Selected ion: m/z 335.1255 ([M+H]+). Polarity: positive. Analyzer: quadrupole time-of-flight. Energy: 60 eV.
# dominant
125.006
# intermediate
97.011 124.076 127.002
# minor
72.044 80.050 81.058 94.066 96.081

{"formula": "C17H22N2OS2", "groups": "amide, tertiary amine, pyrrolidine, thiophene", "name": "5-methyl-N-[1-(pyrrolidin-1-yl)-1-(thiophen-2-yl)propan-2-yl]thiophene-2-carboxamide", "smiles": "Cc1ccc(C(=O)NC(C)C(c2cccs2)N2CCCC2)s1"}
